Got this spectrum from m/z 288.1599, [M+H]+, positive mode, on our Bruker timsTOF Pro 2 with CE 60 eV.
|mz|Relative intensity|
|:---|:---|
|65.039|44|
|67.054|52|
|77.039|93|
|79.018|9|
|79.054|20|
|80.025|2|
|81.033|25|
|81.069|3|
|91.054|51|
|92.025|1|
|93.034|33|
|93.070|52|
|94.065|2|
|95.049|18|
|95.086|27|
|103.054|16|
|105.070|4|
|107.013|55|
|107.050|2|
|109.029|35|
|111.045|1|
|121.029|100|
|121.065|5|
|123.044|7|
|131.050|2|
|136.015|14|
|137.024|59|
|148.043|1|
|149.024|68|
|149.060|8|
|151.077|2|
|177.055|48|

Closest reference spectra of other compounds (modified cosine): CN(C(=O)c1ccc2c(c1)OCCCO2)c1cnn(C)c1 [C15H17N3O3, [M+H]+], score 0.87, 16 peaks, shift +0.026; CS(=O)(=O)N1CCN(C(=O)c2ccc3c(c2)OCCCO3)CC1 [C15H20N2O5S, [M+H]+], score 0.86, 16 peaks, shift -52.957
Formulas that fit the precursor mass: C9H23ClFN5O2 (+0.7 ppm), C17H21NO3 (+1.7 ppm), C7H22FN7O2S (-4.7 ppm), C11H22N5O2P (+5.3 ppm), C15H18FN5 (-7.0 ppm); 15 CHNOPSFCl formulas within 10 ppm
Provide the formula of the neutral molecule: C17H21NO3
Determine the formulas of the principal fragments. 149.024 C8H5O3+, 121.029 C7H5O2+, 77.039 C6H5+
In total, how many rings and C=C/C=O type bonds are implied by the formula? 8
Functional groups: amide, benzene ring
Output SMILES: O=C(NCC1CC=CCC1)c1ccc2c(c1)OCCCO2
